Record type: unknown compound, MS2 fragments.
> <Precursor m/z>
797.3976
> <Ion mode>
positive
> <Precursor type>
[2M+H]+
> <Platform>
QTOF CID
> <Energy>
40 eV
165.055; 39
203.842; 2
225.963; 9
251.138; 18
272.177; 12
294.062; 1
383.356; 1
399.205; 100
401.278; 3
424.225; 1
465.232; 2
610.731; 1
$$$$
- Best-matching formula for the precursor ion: C42H53N8O8+
- Give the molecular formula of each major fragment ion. 251.138 C13H19N2O3+; 165.055 C9H9O3+
- State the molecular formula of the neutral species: C21H26N4O4
- How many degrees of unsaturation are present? 11
- Functional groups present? amide; methoxy; benzene ring; piperazine; pyrazole
- Proposed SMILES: COc1ccc(C(=O)N2CCN(C(=O)C3CCc4[nH]ncc4C3)CC2)cc1OC
